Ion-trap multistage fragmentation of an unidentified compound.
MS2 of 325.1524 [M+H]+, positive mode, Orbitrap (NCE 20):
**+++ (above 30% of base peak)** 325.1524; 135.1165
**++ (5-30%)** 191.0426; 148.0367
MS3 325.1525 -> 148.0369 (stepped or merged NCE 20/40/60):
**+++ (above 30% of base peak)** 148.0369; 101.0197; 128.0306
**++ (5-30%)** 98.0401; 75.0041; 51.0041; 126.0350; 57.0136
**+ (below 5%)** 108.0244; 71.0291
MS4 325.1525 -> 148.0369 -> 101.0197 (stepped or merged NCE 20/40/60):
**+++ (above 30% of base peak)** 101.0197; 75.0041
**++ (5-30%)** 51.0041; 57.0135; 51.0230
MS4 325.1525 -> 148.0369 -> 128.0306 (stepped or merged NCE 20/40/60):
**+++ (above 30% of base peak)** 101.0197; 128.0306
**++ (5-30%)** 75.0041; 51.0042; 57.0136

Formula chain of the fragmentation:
C17H20F3N2O+ -(C11H15NO)-> C6H5F3N+ -(CH2FN)-> C5H3F2+
C17H20F3N2O+ -(C11H15NO)-> C6H5F3N+ -(FH)-> C6H4F2N+
FORMULA: C17H19F3N2O
SMILES: O=C(Nc1ccc(F)c(F)c1F)NC12CC3CC(CC(C3)C1)C2
